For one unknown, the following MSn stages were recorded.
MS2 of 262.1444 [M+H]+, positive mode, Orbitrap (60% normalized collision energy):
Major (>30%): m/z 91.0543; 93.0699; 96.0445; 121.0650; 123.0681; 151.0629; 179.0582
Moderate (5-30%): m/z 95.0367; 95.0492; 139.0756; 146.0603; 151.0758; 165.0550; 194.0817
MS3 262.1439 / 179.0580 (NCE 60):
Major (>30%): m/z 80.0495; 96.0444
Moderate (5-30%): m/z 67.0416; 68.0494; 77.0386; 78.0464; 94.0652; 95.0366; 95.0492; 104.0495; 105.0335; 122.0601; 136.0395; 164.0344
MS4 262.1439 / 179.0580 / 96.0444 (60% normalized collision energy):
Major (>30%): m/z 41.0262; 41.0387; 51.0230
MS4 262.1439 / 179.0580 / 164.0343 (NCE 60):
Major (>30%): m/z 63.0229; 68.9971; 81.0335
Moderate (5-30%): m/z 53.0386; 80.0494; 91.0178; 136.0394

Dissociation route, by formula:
C15H20NO3+, minus C6H11 gives C9H9NO3+, minus CH3 gives C8H6NO3+
Formula: C15H19NO3
Class: Isoindoles and derivatives / Isoindolines
Np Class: Alkaloids; Pseudoalkaloids; Isoindole alkaloids
Smiles: COc1c(C)c(OCC=C(C)C)cc2c1CNC2=O
Name: Zinnimidine
Reported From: Alternaria porri, Alternaria cichorii
